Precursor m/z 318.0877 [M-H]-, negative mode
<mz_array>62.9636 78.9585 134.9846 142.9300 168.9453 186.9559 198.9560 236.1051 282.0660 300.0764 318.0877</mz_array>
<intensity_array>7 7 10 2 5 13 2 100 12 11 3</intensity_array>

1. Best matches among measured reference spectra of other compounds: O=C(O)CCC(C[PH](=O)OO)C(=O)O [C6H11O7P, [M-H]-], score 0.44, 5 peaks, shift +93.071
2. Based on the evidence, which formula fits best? C9H23NO7P2
3. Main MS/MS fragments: 282.0660 C9H18NO5P2-; 236.1051 C9H19NO4P-; 186.9559 C2H5O6P2-
4. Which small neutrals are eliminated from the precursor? H4O2 (two waters) to 282.0660
5. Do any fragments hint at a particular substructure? 78.9585 = metaphosphate
6. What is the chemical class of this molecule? Organic acids and derivatives > Organic phosphonic acids and derivatives > Bisphosphonates
7. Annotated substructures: alcohol; tertiary amine
8. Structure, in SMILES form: CCCCCN(C)CCC(O)(P(=O)(O)O)P(=O)(O)O
9. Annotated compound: Ibandronic Acid
10. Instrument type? Orbitrap ID-X
11. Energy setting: NCE 30
